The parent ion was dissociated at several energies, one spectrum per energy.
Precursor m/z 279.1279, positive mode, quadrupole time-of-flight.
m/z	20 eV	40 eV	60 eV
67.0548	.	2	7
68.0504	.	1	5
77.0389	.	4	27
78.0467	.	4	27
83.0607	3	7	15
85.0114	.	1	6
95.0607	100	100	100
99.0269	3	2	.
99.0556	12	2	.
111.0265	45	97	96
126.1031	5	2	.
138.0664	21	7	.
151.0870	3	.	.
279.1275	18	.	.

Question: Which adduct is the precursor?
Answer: [M+H]+
Question: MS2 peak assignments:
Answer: 138.0664 C6H8N3O+, 111.0265 C6H7S+, 99.0556 C4H7N2O+, 95.0607 C5H7N2+, 83.0607 C4H7N2+
Question: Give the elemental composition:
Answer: C13H18N4OS
Question: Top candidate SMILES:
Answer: Cc1ccc(CNC(=O)N(C)Cc2cnn(C)c2)s1
Question: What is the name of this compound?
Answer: 3-methyl-3-[(1-methyl-1H-pyrazol-4-yl)methyl]-1-[(5-methylthiophen-2-yl)methyl]urea
